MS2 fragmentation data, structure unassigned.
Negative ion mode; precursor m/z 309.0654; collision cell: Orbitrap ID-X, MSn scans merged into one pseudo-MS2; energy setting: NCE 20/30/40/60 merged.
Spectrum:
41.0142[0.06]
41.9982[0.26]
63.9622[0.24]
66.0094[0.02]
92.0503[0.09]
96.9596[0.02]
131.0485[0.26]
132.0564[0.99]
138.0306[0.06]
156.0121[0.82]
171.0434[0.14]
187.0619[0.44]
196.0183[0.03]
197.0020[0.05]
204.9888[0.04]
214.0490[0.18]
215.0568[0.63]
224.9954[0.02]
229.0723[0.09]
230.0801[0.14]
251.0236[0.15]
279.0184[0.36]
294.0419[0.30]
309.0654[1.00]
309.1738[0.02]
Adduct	[M-H]-
Neutral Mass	310.0736
Precursor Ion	C12H13N4O4S-
Fragments	294.0419 C11H10N4O4S-, 279.0184 C10H7N4O4S-, 251.0236 C9H7N4O3S-, 156.0121 C6H6NO2S-, 138.0306 C5H4N3O2-, 92.0503 C6H6N-, 63.9622 O2S-
Neutral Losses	CH3 (a methyl radical) to 294.0419
Formula	C12H14N4O4S
Rdbe	8
Class	Benzene and substituted derivatives / Benzenesulfonamides
Smiles	COc1ncnc(NS(=O)(=O)c2ccc(N)cc2)c1OC
Name	Sulfadoxine
